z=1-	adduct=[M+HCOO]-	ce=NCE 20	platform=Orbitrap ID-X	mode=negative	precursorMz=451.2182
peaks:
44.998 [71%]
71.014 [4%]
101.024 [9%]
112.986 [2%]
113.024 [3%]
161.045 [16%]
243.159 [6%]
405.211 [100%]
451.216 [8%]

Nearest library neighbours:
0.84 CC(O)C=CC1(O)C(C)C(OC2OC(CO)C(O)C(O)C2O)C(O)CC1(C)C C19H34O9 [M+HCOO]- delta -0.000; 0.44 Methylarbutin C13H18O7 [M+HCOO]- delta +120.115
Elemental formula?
C19H34O9
What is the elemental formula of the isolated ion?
C20H35O11-
Class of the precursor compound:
Terpene glycosides
Structural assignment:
C1(O)C(OC2OC(CO)C(O)C(O)C2O)CC(C)(C)C(O)(C=CC(C)O)C1C
